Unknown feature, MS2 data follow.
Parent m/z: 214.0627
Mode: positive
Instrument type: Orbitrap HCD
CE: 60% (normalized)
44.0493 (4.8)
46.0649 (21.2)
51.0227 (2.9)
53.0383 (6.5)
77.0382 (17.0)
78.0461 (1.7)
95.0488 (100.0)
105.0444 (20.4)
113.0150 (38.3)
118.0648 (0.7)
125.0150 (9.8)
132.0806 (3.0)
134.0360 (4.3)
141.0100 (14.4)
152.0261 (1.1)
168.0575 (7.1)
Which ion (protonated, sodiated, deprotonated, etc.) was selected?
[M+H]+
Formula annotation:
C10H12ClNO2
Canonical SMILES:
N(C)(C)C(C(=O)O)c1ccccc1Cl
